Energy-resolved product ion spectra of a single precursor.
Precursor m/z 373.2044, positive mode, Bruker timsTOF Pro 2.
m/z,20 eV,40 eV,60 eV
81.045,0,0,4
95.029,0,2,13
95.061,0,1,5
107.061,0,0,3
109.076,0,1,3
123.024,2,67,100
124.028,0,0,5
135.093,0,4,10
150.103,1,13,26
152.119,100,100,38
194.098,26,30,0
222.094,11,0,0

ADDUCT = [M+H]+
FRAGMENTS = 222.094 C12H13FNO2+, 194.098 C11H13FNO+, 123.024 C7H4FO+, 95.029 C6H4F+
FORMULA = C20H25FN4O2
SMILES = CC(C)C(NC(=O)c1ccccc1F)C(=O)N1CCC(c2ccn[nH]2)CC1
